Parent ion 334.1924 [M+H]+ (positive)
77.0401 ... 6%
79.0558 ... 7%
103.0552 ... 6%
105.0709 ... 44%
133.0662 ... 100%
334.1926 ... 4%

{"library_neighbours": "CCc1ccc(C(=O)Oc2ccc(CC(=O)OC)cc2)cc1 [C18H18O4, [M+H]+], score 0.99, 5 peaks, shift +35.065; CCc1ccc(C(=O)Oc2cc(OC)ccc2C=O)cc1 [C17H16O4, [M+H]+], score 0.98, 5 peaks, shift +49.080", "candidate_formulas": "C11H24FN9S (-2.5 ppm), C21H23N3O (+3.0 ppm), C13H24F5N3O (+3.5 ppm), C11H21F2N9O (+4.2 ppm); 25 CHNOPSFCl formulas within 10 ppm", "formula": "C21H23N3O", "fragments": "133.0662 C9H9O+, 105.0709 C8H9+, 79.0558 C6H7+", "diagnostic_ions": "77.0401 = phenyl", "rdbe": "12", "groups": "amide; tertiary amine; nitrile; benzene ring; piperazine", "smiles": "Cc1ccc(C)c(C(=O)N2CCN(Cc3ccc(C#N)cc3)CC2)c1", "instrument": "Bruker timsTOF Pro 2", "collision_energy": "stepped 20/40/60 eV", "ccs": "193.1"}
